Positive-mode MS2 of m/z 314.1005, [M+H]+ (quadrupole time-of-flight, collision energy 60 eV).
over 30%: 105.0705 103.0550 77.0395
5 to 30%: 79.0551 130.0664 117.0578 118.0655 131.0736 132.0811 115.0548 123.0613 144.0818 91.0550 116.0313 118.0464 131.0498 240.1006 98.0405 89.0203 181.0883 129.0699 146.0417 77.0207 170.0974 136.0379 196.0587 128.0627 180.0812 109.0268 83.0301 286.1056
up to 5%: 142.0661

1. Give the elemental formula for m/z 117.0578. C8H7N+
2. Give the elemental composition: C15H14F3NO3
3. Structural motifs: carboxylic acid, amide, benzene ring, pyrrolidine, trifluoromethyl
4. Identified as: 1-{bicyclo[4.2.0]octa-1,3,5-triene-7-carbonyl}-3-(trifluoromethyl)pyrrolidine-3-carboxylic acid
5. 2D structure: O=C(C1Cc2ccccc21)N1CCC(C(=O)O)(C(F)(F)F)C1
